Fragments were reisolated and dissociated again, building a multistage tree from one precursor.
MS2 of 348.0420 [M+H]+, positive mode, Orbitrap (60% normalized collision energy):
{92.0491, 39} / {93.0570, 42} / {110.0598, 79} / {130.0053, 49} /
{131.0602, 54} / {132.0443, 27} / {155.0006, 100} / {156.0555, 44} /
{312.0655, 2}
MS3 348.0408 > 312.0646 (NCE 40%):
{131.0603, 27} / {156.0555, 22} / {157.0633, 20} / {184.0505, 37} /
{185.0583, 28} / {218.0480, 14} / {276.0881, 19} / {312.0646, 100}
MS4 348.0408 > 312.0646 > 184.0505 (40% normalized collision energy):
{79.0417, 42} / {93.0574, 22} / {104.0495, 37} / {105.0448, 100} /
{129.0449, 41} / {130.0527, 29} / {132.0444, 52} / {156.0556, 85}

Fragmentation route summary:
C15H12Cl2N5O+ -(ClH)-> C15H11ClN5O+ -(C5H5ClN2)-> C10H6N3O+
Formula: C15H11Cl2N5O
Smiles: O=c1c(Cl)c(NCc2ccccn2)cnn1-c1cccc(Cl)n1
